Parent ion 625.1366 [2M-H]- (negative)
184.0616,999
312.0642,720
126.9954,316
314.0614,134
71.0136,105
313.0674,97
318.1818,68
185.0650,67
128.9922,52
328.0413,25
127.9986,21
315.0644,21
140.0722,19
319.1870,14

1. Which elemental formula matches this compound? C14H16ClNO5
2. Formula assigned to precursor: C28H31Cl2N2O10-
3. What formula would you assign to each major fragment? 312.0642 C14H15ClNO5-, 184.0616 C8H10NO4-, 126.9954 C6H4ClO-
4. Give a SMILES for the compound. O=C(O)C1COCCN1C(=O)CCOc1ccc(Cl)cc1
5. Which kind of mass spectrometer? Bruker timsTOF Pro 2
6. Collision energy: stepped 20/40/60 eV
7. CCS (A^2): 236.7
